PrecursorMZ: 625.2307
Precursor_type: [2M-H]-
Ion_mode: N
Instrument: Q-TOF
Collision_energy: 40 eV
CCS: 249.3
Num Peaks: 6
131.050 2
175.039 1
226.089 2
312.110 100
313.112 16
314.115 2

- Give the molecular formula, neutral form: C15H15N5O3
- Formula, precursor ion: C30H29N10O6-
- Which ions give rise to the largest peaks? 312.110 C15H14N5O3-
- Deduced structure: Cc1oc2ccccc2c1C(=O)N1CCOC(c2nnn[nH]2)C1
